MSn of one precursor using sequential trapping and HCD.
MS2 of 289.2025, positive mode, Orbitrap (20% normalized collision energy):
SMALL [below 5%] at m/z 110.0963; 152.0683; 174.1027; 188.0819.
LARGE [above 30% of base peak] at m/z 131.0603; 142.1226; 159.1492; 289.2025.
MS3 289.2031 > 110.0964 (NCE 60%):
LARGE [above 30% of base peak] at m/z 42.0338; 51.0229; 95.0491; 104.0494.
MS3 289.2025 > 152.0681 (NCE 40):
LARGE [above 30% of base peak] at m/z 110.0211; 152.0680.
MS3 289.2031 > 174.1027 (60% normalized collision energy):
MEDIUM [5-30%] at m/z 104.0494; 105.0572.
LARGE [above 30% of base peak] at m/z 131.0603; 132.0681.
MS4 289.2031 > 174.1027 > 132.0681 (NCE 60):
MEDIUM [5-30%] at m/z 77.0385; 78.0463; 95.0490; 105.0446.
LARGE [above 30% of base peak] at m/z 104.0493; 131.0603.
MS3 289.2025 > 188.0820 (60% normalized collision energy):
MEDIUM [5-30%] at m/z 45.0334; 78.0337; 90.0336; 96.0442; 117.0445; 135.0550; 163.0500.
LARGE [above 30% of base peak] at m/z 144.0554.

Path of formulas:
C16H25N4O+ -(C9H13N3O)-> C7H12N+
C16H25N4O+ -(C6H13NO)-> C10H12N3+ -(C2H4N)-> C8H8N2+
Determine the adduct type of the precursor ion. [M+H]+
So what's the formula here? C16H24N4O
Which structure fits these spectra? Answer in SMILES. COCCN1CCC(NCc2ccc3nc[nH]c3c2)CC1
